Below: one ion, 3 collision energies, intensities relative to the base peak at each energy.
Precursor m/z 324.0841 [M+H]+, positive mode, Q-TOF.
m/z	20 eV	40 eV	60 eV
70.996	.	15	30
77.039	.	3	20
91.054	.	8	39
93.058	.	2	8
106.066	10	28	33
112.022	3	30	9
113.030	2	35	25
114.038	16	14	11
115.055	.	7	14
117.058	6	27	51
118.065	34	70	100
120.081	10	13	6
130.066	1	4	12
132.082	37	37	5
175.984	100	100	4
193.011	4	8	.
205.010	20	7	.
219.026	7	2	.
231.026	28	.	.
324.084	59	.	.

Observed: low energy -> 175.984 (C5H6NO2S2+) base peak; high energy -> 118.065 (C8H8N+) base peak.
Top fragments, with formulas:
231.026 C8H11N2O2S2+; 175.984 C5H6NO2S2+; 132.082 C9H10N+; 130.066 C9H8N+; 120.081 C8H10N+; 118.065 C8H8N+; 117.058 C8H7N+; 115.055 C9H7+
Which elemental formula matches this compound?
C14H17N3O2S2
Enter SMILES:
Cc1nc(C)c(S(=O)(=O)N2CC(Nc3ccccc3)C2)s1
Common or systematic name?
1-[(2,4-dimethyl-1,3-thiazol-5-yl)sulfonyl]-N-phenylazetidin-3-amine
